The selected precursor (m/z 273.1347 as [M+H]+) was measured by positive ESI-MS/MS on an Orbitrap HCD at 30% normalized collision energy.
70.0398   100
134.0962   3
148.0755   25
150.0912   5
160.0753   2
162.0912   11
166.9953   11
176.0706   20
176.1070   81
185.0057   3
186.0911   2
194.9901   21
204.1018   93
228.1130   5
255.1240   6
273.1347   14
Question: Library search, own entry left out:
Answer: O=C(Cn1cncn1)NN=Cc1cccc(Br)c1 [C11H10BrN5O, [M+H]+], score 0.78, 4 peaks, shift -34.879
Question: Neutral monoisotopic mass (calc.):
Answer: 272.1273
Question: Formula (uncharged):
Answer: C14H16N4O2
Question: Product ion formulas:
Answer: 204.1018 C12H14NO2+; 176.1070 C11H14NO+; 176.0706 C10H10NO2+; 148.0755 C9H10NO+; 70.0398 C2H4N3+
Question: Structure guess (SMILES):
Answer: CC(C(=O)N1CCCc2cccc(O)c21)n1cncn1
